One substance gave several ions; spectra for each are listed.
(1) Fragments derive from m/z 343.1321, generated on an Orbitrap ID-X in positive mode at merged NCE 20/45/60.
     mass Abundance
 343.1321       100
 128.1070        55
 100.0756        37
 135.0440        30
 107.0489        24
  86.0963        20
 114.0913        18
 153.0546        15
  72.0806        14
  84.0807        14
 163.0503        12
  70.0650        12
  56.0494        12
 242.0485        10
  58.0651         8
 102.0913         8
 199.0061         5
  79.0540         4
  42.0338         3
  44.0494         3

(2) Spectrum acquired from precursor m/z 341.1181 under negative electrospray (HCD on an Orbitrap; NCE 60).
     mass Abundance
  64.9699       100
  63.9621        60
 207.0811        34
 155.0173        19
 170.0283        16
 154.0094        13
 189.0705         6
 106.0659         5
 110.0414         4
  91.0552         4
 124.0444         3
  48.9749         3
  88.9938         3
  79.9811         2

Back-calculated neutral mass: 342.1248 from 343.1321 as [M+H]+, 342.1254 from 341.1181 as [M-H]-.
Question: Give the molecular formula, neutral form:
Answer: C15H22N2O5S
Question: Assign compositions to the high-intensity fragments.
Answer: from the [M-H]- precursor, 207.0811 C7H15N2O3S-; 170.0283 C7H8NO2S-; 155.0173 C7H7O2S-; 64.9699 HO2S-; 63.9621 O2S-
Question: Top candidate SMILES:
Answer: Cc1cc(C(=O)O)ccc1S(=O)(=O)NCCN1CCCOCC1
